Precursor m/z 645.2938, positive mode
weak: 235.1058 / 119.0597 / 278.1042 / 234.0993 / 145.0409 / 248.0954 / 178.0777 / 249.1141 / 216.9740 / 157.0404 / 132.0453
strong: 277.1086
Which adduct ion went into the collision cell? [2M+H]+. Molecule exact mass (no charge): 322.1430. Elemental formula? C18H18N4O2. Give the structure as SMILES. CCOCc1cccc(NC(=O)c2ncn(-c3ccccc3)n2)c1. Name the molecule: N-[3-(ethoxymethyl)phenyl]-1-phenyl-1H-1,2,4-triazole-3-carboxamide. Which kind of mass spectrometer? Bruker timsTOF Pro 2. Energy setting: 60 eV. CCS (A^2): 257.5.
